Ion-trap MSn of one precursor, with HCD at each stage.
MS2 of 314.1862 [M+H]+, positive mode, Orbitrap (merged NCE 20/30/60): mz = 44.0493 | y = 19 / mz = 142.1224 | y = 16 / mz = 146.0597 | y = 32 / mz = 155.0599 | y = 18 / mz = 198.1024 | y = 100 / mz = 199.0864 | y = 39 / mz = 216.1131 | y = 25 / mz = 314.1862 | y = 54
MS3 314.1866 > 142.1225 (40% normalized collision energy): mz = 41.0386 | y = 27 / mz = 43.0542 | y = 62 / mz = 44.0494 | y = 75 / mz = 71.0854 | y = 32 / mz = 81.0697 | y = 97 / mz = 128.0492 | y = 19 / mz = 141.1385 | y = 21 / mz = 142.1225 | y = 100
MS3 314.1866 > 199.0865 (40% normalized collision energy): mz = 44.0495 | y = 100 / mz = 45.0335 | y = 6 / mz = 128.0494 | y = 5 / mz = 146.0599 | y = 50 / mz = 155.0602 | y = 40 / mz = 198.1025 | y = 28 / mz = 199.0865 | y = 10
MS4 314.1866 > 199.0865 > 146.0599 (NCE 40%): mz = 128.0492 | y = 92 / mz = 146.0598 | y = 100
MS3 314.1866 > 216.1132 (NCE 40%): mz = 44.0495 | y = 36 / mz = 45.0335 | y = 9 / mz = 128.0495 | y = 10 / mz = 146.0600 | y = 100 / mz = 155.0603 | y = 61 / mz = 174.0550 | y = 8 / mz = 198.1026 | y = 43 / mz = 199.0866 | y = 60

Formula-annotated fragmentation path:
C18H24N3O2+ -(C10H8N2O)-> C8H16NO+
C18H24N3O2+ -(C6H13NO)-> C12H11N2O+ -(C3H3N)-> C9H8NO+
C18H24N3O2+ -(C6H10O)-> C12H14N3O+
formula: C18H23N3O2
smiles: CC(C)CCC(=O)NCCNC(=O)c1ccc2ccccc2n1
